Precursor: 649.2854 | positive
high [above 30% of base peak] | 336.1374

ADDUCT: [2M+Na]+
FORMULA: C19H20FNO2
FRAGMENTS: 336.1374 C19H20FNNaO2+
RDBE: 10
INSTRUMENT: Bruker timsTOF Pro 2
COLLISION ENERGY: 20/40/60 eV combined
CCS: 262.4
